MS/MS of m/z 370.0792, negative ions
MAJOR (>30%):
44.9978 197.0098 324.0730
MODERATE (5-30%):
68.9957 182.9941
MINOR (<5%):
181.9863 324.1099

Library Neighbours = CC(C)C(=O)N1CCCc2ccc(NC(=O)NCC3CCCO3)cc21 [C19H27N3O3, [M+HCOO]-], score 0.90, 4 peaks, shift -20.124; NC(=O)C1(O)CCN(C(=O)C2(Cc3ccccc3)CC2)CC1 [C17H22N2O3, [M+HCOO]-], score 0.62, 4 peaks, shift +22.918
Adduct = [M+HCOO]-
Neutral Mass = 325.0805
Formula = C12H15ClF3N3O2
Precursor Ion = C13H16ClF3N3O4-
Rdbe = 5
Groups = amide, pyrazole, trifluoromethyl, aryl chloride
Smiles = Cc1c(Cl)c(C(F)(F)F)nn1CC(=O)NCC1CCCO1
Instrument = Orbitrap ID-X, MSn scans merged into one pseudo-MS2
Collision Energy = NCE 15/20/40/60 merged
